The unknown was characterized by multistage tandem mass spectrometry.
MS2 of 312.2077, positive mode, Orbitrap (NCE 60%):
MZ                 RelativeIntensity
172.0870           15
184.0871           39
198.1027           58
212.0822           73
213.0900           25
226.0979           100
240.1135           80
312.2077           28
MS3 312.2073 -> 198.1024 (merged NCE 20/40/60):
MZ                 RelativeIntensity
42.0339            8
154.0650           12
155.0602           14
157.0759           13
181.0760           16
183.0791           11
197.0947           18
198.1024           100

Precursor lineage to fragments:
C19H26N3O+ -(C7H14O)-> C12H12N3+
Q: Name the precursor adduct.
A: [M+H]+
Q: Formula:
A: C19H25N3O
Q: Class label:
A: 3-pyridinecarbonitriles
Q: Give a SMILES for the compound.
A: CCCCCc1nc(N)c(C#N)c(-c2ccco2)c1CCCC
